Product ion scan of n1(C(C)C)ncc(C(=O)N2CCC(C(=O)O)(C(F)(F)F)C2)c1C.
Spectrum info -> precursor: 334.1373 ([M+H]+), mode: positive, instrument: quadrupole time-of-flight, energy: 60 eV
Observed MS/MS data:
strong (>30%): 109.0401 [C5H5N2O+]
medium (5-30%): 118.0469 [C5H6F2N+] 146.0420
weak (<5%): 82.0292 [C4H4NO+] 91.0356 [C4H5F2+] 98.0405 137.0216 [C5H4F3O+] 138.0532 [C5H7F3N+]
Collision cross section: 173.5
